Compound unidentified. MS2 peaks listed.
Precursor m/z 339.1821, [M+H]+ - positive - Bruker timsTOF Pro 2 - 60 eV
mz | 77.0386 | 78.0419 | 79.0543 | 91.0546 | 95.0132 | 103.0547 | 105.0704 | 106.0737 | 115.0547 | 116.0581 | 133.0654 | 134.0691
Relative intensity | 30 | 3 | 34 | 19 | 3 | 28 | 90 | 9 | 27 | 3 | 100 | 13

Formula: C19H22N4O2
Groups: amide, benzene ring
Smiles: O=C(NCc1nnc(C2CC2)n1C1CC1)C1OCCc2ccccc21
